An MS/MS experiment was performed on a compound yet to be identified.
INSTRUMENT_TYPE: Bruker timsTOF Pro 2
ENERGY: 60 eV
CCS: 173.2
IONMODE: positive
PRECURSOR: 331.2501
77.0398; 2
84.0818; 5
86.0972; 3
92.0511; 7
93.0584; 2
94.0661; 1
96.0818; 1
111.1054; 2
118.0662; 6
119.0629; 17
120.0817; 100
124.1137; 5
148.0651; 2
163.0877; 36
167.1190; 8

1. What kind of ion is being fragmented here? [M+H]+
2. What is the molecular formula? C19H30N4O
3. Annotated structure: Cc1ccncc1C(C)NC(=O)N1CCC(N2CCCCC2)CC1
4. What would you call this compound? N-[1-(4-methylpyridin-3-yl)ethyl]-[1,4'-bipiperidine]-1'-carboxamide
